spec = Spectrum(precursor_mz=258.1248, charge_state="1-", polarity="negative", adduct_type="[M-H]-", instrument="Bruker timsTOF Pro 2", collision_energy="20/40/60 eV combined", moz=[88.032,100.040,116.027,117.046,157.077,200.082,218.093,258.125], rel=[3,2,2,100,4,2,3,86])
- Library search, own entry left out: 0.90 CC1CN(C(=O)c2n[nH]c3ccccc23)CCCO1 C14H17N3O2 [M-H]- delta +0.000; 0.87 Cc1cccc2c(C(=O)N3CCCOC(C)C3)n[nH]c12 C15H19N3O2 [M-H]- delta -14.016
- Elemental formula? C14H17N3O2
- Assign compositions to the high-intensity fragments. 117.046 C7H5N2-
- What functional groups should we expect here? amide; benzene ring; pyrazole
- What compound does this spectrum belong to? 3-(3-methyl-1,4-oxazepane-4-carbonyl)-1H-indazole
- Any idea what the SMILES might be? CC1COCCCN1C(=O)c1n[nH]c2ccccc12
